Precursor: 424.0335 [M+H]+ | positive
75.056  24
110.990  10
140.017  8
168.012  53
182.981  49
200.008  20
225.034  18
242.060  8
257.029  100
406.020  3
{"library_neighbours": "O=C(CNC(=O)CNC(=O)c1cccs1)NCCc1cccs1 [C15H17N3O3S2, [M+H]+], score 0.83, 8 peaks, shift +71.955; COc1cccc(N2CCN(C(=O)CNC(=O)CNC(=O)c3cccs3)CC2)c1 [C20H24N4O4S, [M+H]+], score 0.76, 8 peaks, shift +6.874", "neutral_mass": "423.0252", "formula": "C17H18BrN3O3S", "precursor_ion": "C17H19BrN3O3S+", "smiles": "CC(NC(=O)CNC(=O)CNC(=O)c1cccs1)c1ccccc1Br", "instrument": "Bruker timsTOF Pro 2", "collision_energy": "20 eV", "ccs": "192.4"}
